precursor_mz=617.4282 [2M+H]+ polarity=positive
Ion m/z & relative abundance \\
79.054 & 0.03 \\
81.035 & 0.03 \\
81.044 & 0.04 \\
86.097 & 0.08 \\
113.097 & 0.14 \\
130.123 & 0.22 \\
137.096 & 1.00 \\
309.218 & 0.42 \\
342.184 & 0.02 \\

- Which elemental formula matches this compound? C17H28N2O3
- Can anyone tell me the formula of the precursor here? C34H57N4O6+
- Major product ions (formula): 309.218 C17H29N2O3+, 137.096 C9H13O+, 130.123 C7H16NO+, 113.097 C7H13O+, 86.097 C5H12N+, 81.044 C4H5N2+, 79.054 C6H7+
- Assigned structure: CC(NC(=O)NC(c1ccco1)C(C)(C)C)C1CCOCC1
- Instrument: Bruker timsTOF Pro 2
- CE: 40 eV
- Collision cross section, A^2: 248.5
